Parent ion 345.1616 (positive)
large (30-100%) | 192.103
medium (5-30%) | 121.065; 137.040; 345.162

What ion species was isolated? [M+H]+
Q: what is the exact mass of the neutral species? 344.1536
Determine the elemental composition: C19H21FN2O3
Precursor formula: C19H22FN2O3+
Suggested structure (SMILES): CCNC(=O)COc1cccc(CNC(=O)c2cc(C)ccc2F)c1
MS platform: Bruker timsTOF Pro 2
Energy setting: 20 eV
CCS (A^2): 173.1
